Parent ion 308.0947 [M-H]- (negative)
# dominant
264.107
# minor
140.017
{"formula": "C15H19NO4S", "smiles": "COC1CC(N(C)C(=O)c2ccc(C(=O)O)s2)C12CCC2", "instrument": "Bruker timsTOF Pro 2", "collision_energy": "stepped 20/40/60 eV", "ccs": "191.9"}
